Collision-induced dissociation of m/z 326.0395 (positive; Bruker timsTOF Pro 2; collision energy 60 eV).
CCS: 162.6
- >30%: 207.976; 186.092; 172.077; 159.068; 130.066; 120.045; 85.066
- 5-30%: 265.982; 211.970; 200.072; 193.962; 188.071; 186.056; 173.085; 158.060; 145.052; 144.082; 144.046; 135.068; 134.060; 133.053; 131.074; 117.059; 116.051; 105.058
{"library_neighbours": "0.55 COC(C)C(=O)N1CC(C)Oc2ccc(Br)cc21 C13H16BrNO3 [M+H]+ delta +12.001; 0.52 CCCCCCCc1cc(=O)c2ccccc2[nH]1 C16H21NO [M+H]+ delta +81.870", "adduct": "[M+H]+", "formula": "C14H16BrNO3", "fragments": "207.976 C9H7BrN+; 186.092 C12H12NO+; 172.077 C11H10NO+; 120.045 C7H6NO+; 85.066 C5H9O+", "smiles": "CC1(C(=O)N2CCOc3cc(Br)ccc32)CCCO1", "name": "7-bromo-4-(2-methyloxolane-2-carbonyl)-3,4-dihydro-2H-1,4-benzoxazine"}
